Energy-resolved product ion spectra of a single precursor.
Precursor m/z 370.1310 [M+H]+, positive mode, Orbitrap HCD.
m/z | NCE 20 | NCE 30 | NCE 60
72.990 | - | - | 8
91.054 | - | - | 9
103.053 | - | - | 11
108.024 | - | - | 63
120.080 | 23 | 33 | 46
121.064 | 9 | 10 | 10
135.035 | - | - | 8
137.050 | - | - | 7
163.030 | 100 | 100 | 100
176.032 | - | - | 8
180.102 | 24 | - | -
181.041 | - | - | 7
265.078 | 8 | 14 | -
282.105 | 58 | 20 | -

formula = C18H16FN5O3
smiles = COC(=O)C(Cc1ccccc1)NC(=O)c1cc(F)ccc1-n1cnnn1
